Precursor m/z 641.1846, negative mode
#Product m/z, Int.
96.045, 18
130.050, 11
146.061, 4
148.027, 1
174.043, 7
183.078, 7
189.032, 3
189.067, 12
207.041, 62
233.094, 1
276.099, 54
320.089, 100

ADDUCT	[2M-H]-
FORMULA	C14H15N3O6
FRAGMENTS	320.089 C14H14N3O6-; 276.099 C13H14N3O4-; 207.041 C9H7N2O4-
SMILES	O=C(O)C1COCCN1C(=O)CCc1nc(-c2ccco2)no1
INSTRUMENT	Bruker timsTOF Pro 2
COLLISION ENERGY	40 eV
CCS	239.0
